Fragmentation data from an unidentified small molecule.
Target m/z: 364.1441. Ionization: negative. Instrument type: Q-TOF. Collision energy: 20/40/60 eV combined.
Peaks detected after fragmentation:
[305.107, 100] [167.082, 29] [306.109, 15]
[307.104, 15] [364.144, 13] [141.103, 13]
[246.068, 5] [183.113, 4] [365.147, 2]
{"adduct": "[M-H]-", "formula": "C18H24ClN3O3", "smiles": "CNC(=O)C1(NC(=O)CC(NC(C)=O)c2ccc(Cl)cc2)CCCC1", "name": "1-[3-(4-chlorophenyl)-3-acetamidopropanamido]-N-methylcyclopentane-1-carboxamide"}
